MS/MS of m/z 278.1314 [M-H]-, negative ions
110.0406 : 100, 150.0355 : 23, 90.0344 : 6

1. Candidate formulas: C14H18FN3O2 (+1.3 ppm), C9H19ClFN7 (+4.4 ppm), C12H23FNO3P (-4.6 ppm); 7 CHNOPSFCl formulas within 5 ppm
2. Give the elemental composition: C14H18FN3O2
3. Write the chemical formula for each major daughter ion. 110.0406 C6H5FN-, 90.0344 C6H4N-
4. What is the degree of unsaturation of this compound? 7
5. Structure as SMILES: CCC1C(=O)NCCN1CC(=O)Nc1cccc(F)c1
6. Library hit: 2-(2-ethyl-3-oxopiperazin-1-yl)-N-(3-fluorophenyl)acetamide
7. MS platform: Orbitrap ID-X
8. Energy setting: NCE 60%
